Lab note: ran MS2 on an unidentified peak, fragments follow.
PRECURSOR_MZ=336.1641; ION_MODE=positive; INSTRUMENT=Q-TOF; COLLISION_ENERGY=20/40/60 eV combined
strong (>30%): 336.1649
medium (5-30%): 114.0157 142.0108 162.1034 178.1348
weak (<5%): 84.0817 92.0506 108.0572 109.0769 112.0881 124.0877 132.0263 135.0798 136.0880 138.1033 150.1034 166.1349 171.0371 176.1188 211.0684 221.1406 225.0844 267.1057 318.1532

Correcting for [M+H]+, the parent compound comes out at 336.1641 - 1.0073 = 335.1568 Da.
How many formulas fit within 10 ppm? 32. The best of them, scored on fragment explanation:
C15H26FNO4S +0.5 ppm, 99%
C16H19F2N5O +3.2 ppm, 100%
C15H21N5O4 -7.6 ppm, 100%
C11H22FN7O2S +8.5 ppm, 100%
In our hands C16H19F2N5O and C15H21N5O4 covered the product ions equally; we went with C16H19F2N5O (+3.2 ppm, RDBE 9).
Reading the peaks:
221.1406 C11H17N4O+, loss of C5H3F2N
142.0108 C6H2F2NO+, loss of C10H18N4
114.0157 C5H2F2N+, loss of C11H18N4O
Matched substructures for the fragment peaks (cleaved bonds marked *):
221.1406 *C(=O)N1CCCCC1c1n[nH]c(C(C)C)n1
142.0108 *C(=O)c1ncc(F)cc1F
114.0157 *c1ncc(F)cc1F
We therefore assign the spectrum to CC(C)c1nc(C2CCCCN2C(=O)c2ncc(F)cc2F)n[nH]1, a compound of formula C16H19F2N5O.
